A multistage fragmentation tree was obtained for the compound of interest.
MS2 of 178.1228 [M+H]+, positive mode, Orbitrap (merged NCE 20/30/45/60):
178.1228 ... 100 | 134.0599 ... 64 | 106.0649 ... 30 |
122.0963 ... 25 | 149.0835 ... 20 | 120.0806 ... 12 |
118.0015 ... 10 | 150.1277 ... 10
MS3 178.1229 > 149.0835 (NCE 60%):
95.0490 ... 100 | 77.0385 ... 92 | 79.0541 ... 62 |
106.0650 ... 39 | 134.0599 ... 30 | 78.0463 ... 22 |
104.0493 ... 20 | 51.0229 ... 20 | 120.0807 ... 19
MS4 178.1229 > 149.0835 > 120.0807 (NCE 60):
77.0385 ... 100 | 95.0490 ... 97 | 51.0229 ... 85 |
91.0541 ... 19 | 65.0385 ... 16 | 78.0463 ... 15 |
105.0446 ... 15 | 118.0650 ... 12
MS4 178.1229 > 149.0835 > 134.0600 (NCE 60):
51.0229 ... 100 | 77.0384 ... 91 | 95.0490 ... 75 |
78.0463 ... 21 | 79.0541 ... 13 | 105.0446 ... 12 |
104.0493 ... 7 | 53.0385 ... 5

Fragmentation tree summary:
C11H16NO+ -(C2H5)-> C9H11NO+ -(CHO)-> C8H10N+
C11H16NO+ -(C2H5)-> C9H11NO+ -(CH3)-> C8H8NO+
Formula	C11H15NO
Smiles	CCN(CC)c1ccc(C=O)cc1
Name	4-(Diethylamino)benzaldehyde
